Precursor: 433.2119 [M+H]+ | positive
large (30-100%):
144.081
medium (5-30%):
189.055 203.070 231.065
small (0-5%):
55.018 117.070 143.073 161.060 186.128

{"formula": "C26H28N2O4", "class": "Phenylpropanoids and polyketides > Coumarins and derivatives", "smiles": "Cc1cc(=O)oc2cc(OC(C)C)c(CCC(=O)NCCc3c[nH]c4ccccc34)cc12", "instrument": "Orbitrap ID-X", "collision_energy": "NCE 60"}
